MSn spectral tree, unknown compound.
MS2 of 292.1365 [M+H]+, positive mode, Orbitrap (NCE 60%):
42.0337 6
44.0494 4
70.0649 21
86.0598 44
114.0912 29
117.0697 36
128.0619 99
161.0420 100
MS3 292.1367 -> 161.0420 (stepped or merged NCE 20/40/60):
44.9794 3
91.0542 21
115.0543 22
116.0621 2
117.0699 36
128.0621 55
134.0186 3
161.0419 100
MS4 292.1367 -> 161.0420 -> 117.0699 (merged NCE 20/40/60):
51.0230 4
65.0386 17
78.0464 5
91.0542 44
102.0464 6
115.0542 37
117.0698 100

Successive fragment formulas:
C16H22NO2S+ -(C6H13NO2)-> C10H9S+ -(CS)-> C9H9+
{"formula": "C16H21NO2S", "smiles": "OC1CN(CCCOCCc2ccc3sccc3c2)C1", "name": "Edonerpic"}
